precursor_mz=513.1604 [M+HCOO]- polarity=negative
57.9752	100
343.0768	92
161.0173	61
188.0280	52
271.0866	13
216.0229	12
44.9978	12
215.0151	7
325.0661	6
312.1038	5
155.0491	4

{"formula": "C27H24N4O2S", "fragments": "188.0280 C9H6N3S-; 161.0173 C8H5N2S-", "smiles": "O=C(Nc1ccccc1-c1cn2c(CN3CCC(O)C3)csc2n1)c1ccc2ccccc2c1", "instrument": "Orbitrap ID-X", "collision_energy": "60% (normalized)"}
